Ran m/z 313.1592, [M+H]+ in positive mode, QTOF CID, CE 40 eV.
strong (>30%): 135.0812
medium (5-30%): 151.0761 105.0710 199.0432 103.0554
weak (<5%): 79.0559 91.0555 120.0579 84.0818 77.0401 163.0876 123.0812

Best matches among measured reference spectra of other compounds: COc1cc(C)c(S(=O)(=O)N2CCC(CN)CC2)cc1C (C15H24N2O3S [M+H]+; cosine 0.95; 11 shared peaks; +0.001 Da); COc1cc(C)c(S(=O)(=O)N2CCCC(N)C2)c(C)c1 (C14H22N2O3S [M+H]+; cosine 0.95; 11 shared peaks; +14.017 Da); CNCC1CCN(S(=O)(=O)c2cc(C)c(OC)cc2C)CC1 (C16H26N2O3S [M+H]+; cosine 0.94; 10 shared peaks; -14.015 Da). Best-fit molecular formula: C15H24N2O3S. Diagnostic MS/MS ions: 84.0818 = tetrahydropyridinium (piperidine type). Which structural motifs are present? methoxy, secondary amine, sulfonamide, benzene ring, piperidine. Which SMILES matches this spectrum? CNC1CCCN(S(=O)(=O)c2c(C)cc(OC)cc2C)C1.
